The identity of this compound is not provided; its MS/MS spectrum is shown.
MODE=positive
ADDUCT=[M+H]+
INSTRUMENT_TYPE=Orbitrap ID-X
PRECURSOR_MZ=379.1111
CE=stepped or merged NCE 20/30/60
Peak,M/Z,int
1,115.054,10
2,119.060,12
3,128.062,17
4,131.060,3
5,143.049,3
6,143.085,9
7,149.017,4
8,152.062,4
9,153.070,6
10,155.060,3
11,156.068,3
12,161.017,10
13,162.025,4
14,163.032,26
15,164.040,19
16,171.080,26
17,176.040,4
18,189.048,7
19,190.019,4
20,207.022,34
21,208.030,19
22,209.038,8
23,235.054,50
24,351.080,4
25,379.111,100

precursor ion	C21H19N2O3S+
formula	C21H18N2O3S
rdbe	14
smiles	O=C(O)Cn1c(SCCOc2cccc3ccccc23)nc2ccccc21
